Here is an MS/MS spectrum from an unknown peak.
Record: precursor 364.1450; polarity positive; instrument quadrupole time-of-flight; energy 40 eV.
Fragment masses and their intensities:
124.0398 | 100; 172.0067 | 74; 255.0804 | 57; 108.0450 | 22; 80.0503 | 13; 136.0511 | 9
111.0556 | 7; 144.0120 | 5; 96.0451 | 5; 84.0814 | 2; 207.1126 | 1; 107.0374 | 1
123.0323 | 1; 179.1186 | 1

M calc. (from [M+H]+): 364.1450 - 1.0073 = 363.1377 Da
Taking C16H21N5O3S from the 84 candidates at 10 ppm (+3.3 ppm error, RDBE 9).
Fragment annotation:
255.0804 C11H15N2O3S+, loss of C5H7N3
172.0067 C6H6NO3S+, loss of C10H16N4
136.0511 C6H6N3O+, loss of C10H16N2O2S
108.0450 C6H6NO+, loss of C10H16N4O2S
80.0503 C5H6N+, loss of C11H16N4O3S
Interpreted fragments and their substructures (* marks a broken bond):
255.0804 *C(=O)c1cc(S(=O)(=O)N2CCCCC2)cn1C
172.0067 *C(=O)c1cc(S(*)(=O)=O)cn1C
136.0511 *C(=O)Nc1ccnnc1C
108.0450 *C(=O)c1cc(*)cn1C
The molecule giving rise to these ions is c1(S(=O)(=O)N2CCCCC2)cc(C(=O)Nc2ccnnc2C)n(C)c1 (C16H21N5O3S).
